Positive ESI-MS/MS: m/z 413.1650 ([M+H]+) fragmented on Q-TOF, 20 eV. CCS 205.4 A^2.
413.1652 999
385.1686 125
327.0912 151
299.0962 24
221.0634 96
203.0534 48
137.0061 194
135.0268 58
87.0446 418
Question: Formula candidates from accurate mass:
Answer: C14H29F4N2O3PS (+1.1 ppm), C21H24N4O3S (+2.0 ppm), C10H24ClF3N8O4 (+3.9 ppm), C22H25N2O4P (+6.1 ppm); 155 CHNOPSFCl formulas within 10 ppm
Question: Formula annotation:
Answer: C21H24N4O3S
Question: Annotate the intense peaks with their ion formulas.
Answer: 385.1686 C20H25N4O2S+; 327.0912 C16H15N4O2S+; 221.0634 C12H13O2S+; 203.0534 C12H11OS+; 137.0061 C7H5OS+; 135.0268 C8H7S+
Question: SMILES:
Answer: O=C1CN(c2ccc(NC(=O)c3ccccc3SCC3CCCO3)cn2)CCN1
